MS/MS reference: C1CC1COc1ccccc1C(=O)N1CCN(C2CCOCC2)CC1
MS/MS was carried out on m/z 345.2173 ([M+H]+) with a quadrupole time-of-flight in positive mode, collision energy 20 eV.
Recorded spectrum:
121.0292 47
133.0294 26
147.0813 45
171.1501 299
175.0762 150
291.1708 999
345.2177 782
